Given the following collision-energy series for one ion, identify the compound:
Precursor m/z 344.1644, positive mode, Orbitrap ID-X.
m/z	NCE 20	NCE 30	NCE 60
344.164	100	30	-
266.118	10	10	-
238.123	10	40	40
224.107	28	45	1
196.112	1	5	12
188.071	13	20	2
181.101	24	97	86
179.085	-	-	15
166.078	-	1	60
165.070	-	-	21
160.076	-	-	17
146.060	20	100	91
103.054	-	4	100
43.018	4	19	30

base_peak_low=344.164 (C23H22NO2+); base_peak_high=103.054 (C8H7+)
adduct	[M+H]+
fragments	266.118 C17H16NO2+, 238.123 C16H16NO+, 224.107 C15H14NO+, 196.112 C14H14N+, 188.071 C11H10NO2+, 181.101 C14H13+, 179.085 C14H11+, 166.078 C13H10+
formula	C23H21NO2
smiles	CC(=O)c1cccc(NC(=O)C(C)(c2ccccc2)c2ccccc2)c1
